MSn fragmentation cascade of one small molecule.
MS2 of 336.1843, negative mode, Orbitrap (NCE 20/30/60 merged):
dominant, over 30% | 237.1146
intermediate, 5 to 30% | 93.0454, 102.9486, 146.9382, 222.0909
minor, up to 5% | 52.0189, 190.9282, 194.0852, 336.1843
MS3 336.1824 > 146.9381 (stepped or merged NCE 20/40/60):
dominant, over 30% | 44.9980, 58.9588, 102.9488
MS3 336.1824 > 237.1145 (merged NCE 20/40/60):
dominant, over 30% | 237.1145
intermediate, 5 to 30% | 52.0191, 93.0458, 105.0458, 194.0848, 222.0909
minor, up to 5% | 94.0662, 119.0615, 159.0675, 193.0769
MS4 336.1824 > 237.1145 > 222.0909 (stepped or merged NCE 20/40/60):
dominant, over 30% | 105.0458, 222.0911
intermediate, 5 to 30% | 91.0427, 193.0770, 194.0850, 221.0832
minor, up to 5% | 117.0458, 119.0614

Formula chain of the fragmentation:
C19H22N5O- -(C5H9NO)-> C14H13N4- -(CH3)-> C13H10N4-
Adduct:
[M-H]-
Anyone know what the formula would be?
C19H23N5O
Elucidated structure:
CCCCNC(=O)Cc1c(C)nc2nc(-c3ccccc3)nn2c1C
Known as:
N-BUTYL-2-{5,7-DIMETHYL-2-PHENYL-[1,2,4]TRIAZOLO[1,5-A]PYRIMIDIN-6-YL}ACETAMIDE
